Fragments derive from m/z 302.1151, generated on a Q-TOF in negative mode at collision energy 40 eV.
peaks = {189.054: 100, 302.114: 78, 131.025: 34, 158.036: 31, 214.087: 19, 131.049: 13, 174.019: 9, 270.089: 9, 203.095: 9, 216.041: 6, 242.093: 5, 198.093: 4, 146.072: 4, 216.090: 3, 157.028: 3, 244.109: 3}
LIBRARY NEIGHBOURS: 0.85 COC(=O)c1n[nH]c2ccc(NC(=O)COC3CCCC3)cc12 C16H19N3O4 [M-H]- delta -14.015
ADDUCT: [M-H]-
FORMULA: C15H17N3O4
FRAGMENTS: 270.089 C14H12N3O3-, 158.036 C8H4N3O-, 131.025 C7H3N2O-
GROUPS: ester, amide, methoxy, benzene ring, pyrazole
SMILES: COC(=O)c1n[nH]c2ccc(NC(=O)CC3CCCO3)cc12
